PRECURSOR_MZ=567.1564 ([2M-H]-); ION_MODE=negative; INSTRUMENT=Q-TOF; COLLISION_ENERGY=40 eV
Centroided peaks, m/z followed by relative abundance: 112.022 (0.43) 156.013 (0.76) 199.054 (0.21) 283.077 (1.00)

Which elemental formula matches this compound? C12H16N2O4S. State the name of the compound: 2-[4-(2,4-dimethyl-1,3-thiazole-5-carbonyl)morpholin-2-yl]acetic acid. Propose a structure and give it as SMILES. Cc1nc(C)c(C(=O)N2CCOC(CC(=O)O)C2)s1.
